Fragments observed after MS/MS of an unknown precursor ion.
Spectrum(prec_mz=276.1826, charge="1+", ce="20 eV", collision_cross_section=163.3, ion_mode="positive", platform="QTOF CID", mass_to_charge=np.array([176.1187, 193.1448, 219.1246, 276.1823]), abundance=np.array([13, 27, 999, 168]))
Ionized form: [M+H]+. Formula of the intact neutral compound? C14H21N5O. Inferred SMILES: n1c(C2CCCN(C(=O)NC3CC3)C2)n[nH]c1C1CC1.
